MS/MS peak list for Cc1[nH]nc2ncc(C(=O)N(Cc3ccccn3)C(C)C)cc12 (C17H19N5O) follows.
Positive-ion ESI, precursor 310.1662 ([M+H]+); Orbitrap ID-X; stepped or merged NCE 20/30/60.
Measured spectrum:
```text
  105.044 7
  132.055 6
  148.050 2
  149.107 2
  150.066 17
  151.123 3
  160.051 100
  268.120 5
  310.166 21
```
